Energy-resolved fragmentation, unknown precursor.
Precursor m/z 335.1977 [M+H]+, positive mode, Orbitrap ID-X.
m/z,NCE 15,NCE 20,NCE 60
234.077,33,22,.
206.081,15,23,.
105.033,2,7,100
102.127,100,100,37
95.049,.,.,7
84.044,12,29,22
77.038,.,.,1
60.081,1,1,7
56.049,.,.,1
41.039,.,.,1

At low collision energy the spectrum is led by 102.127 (C6H16N+); at high energy, 105.033 (C7H5O+) takes over.
1. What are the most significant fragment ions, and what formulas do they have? 234.077 C12H12NO4+; 206.081 C11H12NO3+; 105.033 C7H5O+; 102.127 C6H16N+; 84.044 C4H6NO+
2. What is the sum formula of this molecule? C18H26N2O4
3. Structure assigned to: proglumide
4. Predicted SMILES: CCCN(CCC)C(=O)C(CCC(=O)O)NC(=O)c1ccccc1
